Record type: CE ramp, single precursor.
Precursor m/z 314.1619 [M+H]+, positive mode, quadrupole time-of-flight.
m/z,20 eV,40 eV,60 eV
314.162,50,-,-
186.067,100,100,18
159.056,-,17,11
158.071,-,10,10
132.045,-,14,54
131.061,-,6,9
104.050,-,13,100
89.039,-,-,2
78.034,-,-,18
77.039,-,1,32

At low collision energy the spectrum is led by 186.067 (C10H8N3O+); at high energy, 104.050 (C7H6N+) takes over.
Q: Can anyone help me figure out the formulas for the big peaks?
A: 186.067 C10H8N3O+, 158.071 C9H8N3+, 132.045 C8H6NO+, 104.050 C7H6N+, 78.034 C5H4N+, 77.039 C6H5+
Q: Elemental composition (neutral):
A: C16H19N5O2
Q: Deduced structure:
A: c1cc(-n2cncn2)cc(C)c1C(=O)N1CCOC2CNCC21
